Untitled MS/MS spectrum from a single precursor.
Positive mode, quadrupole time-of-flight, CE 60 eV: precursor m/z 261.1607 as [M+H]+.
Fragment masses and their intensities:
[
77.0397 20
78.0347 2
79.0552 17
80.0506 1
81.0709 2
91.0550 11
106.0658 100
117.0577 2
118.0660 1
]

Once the [M+H]+ adduct is accounted for, M = 261.1607 - 1.0073 = 260.1534 Da.
9 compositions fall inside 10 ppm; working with C15H20N2O2 (+3.6 ppm; RDBE 7).
Assign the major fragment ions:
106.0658 C7H8N+, loss of C8H13NO2
91.0550 C7H7+, loss of C8H14N2O2; benzyl/tropylium
79.0552 C6H7+, loss of C9H14N2O2
77.0397 C6H5+, loss of C9H16N2O2; phenyl
Fragment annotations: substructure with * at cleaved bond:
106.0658 *Cc1ccccc1N*
91.0550 *Cc1ccccc1*
79.0552 *c1ccccc1*
77.0397 *c1ccccc1*
Result: rac-4-[(2R,4R)-2-methyloxan-4-yl]-2,3,4,5-tetrahydro-1H-1,4-benzodiazepin-2-one | C15H20N2O2 | CC1CC(N2CC(=O)Nc3ccccc3C2)CCO1
